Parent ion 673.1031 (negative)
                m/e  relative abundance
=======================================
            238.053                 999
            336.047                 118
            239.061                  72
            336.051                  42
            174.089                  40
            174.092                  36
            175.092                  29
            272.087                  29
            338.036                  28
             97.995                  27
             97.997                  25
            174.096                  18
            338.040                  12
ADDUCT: [2M-H]-
FORMULA: C14H15N3O3S2
PRECURSOR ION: C28H29N6O6S4-
RDBE: 9
GROUPS: amide, sulfonamide, benzene ring, thiazole
SMILES: O=C(NCc1ccc(S(=O)(=O)Nc2nccs2)cc1)C1CC1
INSTRUMENT: Bruker timsTOF Pro 2
COLLISION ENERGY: 60 eV
CCS: 291.5
